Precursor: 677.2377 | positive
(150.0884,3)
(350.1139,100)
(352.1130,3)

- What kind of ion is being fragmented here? [2M+Na]+
- What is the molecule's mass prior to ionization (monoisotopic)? 327.1237
- Anyone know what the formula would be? C16H22ClNO4
- Index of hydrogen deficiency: 6
- Can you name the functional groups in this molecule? carboxylic acid, amide, benzene ring, aryl chloride
- Structure, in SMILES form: Cc1c(Cl)cccc1OCC(=O)N(CCC(=O)O)CC(C)C
- Instrument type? Bruker timsTOF Pro 2
- Collision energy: 20/40 eV combined
- CCS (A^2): 244.7
